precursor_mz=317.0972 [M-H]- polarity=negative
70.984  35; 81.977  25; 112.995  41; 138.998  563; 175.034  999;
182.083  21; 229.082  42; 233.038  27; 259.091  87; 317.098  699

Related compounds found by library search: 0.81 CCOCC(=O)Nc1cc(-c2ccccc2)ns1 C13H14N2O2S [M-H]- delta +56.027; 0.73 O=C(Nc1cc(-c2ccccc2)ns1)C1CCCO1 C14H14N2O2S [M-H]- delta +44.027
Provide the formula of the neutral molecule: C16H18N2O3S
SMILES: O=C(COCC1CCCO1)Nc1cc(-c2ccccc2)ns1
State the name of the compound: 2-[(oxolan-2-yl)methoxy]-N-(3-phenyl-1,2-thiazol-5-yl)acetamide
Instrument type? Bruker timsTOF Pro 2
Energy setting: 40 eV
CCS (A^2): 180.0
